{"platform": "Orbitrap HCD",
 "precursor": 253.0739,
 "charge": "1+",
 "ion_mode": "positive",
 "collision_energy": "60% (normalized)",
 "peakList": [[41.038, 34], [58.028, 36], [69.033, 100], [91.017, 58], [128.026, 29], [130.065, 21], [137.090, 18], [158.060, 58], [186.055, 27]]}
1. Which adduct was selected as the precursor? [M+H]+
2. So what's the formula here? C12H13ClN2O2
3. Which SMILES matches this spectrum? CNC(=O)c1ccc(Cl)c(NC(=O)C2CC2)c1
